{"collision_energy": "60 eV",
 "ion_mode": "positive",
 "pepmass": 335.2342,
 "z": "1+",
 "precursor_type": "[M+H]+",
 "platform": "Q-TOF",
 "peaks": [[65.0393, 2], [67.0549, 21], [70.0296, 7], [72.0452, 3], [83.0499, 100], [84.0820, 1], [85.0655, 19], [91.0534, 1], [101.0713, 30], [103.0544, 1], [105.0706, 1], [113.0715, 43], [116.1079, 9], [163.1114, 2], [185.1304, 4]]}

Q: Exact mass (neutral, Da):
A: 334.2256
Q: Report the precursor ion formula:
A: C19H31N2O3+
Q: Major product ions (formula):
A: 113.0715 C5H9N2O+, 101.0713 C4H9N2O+, 85.0655 C5H9O+, 83.0499 C5H7O+, 67.0549 C5H7+
Q: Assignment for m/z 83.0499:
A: C5H7O+
Q: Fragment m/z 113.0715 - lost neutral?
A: C14H22O2
Q: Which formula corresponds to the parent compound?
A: C19H30N2O3
Q: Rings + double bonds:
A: 6
Q: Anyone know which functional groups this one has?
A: urea; benzene ring
Q: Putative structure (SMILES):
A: CN(C(=O)NCCOc1cccc(C(C)(C)C)c1)C1CCOCC1
